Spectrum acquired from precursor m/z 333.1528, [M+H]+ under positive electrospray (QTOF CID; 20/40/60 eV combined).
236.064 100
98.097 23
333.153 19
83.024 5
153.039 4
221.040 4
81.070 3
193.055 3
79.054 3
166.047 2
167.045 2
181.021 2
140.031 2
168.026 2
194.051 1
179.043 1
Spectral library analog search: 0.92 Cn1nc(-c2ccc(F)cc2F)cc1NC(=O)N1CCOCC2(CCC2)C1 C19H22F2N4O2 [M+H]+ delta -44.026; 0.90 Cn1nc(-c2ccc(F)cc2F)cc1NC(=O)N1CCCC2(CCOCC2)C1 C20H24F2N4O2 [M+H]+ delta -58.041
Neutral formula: C17H18F2N4O
Can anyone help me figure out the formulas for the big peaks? 236.064 C11H8F2N3O+; 98.097 C6H12N+; 83.024 C3H3N2O+; 81.070 C6H9+
Report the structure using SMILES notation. Cn1nc(-c2cc(F)cc(F)c2)cc1NC(=O)N1CCCC2CC21
